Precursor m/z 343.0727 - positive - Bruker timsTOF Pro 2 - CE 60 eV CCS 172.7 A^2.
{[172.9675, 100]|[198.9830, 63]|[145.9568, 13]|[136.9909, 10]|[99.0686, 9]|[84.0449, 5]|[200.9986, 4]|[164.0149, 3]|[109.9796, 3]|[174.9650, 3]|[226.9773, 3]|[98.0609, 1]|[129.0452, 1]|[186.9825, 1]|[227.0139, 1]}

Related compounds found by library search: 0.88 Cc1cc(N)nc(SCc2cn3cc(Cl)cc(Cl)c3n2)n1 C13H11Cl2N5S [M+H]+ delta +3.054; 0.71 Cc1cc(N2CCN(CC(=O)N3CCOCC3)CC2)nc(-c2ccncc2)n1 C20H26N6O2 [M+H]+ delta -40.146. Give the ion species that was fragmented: [M+H]+. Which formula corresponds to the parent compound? C14H16Cl2N4O2. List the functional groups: amide, tertiary amine, pyridine, morpholine, imidazole, aryl chloride. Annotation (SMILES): CC1OCCN(Cc2cn3cc(Cl)cc(Cl)c3n2)C1C(N)=O. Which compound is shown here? (2R,3S)-4-({6,8-dichloroimidazo[1,2-a]pyridin-2-yl}methyl)-2-methylmorpholine-3-carboxamide.
